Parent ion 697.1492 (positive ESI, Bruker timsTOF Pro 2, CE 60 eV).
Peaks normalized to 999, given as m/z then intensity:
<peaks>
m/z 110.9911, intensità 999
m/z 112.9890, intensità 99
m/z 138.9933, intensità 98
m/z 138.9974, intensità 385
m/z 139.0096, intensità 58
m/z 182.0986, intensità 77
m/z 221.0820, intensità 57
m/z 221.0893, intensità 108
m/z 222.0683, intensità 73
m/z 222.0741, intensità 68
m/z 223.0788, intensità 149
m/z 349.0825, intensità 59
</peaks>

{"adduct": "[2M+H]+", "neutral_mass": "348.0699", "formula": "C17H17ClN2O2S", "precursor_ion": "C34H35Cl2N4O4S2+", "fragments": "222.0683 C12H13ClNO+, 138.9933 C7H4ClO+, 110.9911 C5H3OS+", "smiles": "O=C(NC1CCN(C(=O)c2cccc(Cl)c2)CC1)c1ccsc1"}
